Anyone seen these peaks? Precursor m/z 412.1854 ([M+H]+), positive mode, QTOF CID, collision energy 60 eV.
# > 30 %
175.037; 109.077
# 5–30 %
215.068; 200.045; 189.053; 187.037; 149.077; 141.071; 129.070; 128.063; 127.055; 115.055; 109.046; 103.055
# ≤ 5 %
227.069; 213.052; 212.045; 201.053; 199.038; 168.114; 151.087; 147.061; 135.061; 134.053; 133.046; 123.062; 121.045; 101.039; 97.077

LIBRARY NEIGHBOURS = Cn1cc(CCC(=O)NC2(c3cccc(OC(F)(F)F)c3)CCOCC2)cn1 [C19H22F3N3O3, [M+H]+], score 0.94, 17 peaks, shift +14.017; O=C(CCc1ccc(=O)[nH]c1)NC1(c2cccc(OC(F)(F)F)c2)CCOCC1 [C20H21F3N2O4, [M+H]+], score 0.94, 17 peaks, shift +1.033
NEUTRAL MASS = 411.1770
CANDIDATE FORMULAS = C20H24F3N3O3 (+2.8 ppm), C13H21F4N9O2 (+6.5 ppm), C20H27ClF5N (+7.1 ppm); 114 CHNOPSFCl formulas within 10 ppm
FORMULA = C20H24F3N3O3
NAME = 3-(1,5-dimethyl-1H-pyrazol-4-yl)-N-{4-[3-(trifluoromethoxy)phenyl]oxan-4-yl}propanamide
SMILES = Cc1c(CCC(=O)NC2(c3cccc(OC(F)(F)F)c3)CCOCC2)cnn1C
